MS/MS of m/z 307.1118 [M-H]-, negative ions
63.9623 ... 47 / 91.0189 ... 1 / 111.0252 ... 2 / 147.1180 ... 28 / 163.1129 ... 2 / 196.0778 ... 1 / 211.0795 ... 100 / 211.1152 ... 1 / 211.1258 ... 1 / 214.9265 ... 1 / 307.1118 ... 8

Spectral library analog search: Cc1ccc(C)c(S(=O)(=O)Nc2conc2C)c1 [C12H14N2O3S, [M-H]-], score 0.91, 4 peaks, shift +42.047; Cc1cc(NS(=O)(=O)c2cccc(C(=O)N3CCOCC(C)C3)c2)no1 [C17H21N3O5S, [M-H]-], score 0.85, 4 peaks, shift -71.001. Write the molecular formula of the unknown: C15H20N2O3S. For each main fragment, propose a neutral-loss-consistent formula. 211.0795 C11H15O2S-, 147.1180 C11H15-, 63.9623 O2S-. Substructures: sulfonamide, benzene ring. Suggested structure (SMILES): o1ncc(NS(=O)(=O)c2cc(C(C)(C)C)ccc2C)c1C. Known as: 5-tert-butyl-2-methyl-N-(5-methyl-1,2-oxazol-4-yl)benzene-1-sulfonamide. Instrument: Orbitrap ID-X, MSn scans merged into one pseudo-MS2. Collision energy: stepped or merged NCE 15/20/40/60.
